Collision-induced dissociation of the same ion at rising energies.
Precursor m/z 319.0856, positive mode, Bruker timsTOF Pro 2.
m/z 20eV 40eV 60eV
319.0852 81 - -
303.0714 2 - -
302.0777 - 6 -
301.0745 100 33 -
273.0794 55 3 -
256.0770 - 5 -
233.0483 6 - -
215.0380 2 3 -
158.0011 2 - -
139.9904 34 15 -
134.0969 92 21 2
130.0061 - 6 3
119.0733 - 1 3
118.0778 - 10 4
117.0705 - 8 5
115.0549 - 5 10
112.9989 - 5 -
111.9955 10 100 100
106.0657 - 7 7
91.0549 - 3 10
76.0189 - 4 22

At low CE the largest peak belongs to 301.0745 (C16H14ClN2O2+); by high CE, 111.9955 (C5H3ClN+) is largest.
ADDUCT	[M+H]+
FRAGMENTS	301.0745 C16H14ClN2O2+, 273.0794 C15H14ClN2O+, 139.9904 C6H3ClNO+, 134.0969 C9H12N+, 115.0549 C9H7+, 111.9955 C5H3ClN+, 76.0189 C5H2N+
FORMULA	C16H15ClN2O3
SMILES	CC(C)(C(=O)O)c1ccc(NC(=O)c2ccc(Cl)cn2)cc1
